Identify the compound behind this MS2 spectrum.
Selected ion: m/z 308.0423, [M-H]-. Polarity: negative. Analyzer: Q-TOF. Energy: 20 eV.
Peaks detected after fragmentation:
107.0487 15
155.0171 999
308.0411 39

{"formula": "C14H15NO3S2", "smiles": "C(CNC(=O)c1ccccc1S(C)(=O)=O)c1cccs1", "name": "2-methanesulfonyl-N-[2-(thiophen-2-yl)ethyl]benzamide"}
